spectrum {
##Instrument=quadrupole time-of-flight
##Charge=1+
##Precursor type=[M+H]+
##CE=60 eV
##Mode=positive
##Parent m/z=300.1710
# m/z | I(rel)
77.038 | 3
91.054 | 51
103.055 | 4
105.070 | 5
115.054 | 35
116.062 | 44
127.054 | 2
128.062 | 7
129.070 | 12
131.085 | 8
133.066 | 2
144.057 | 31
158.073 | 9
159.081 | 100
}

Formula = C17H21N3O2
Smiles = Cc1cc2cc(CN3CC(N4CCNC4=O)C3)oc2cc1C
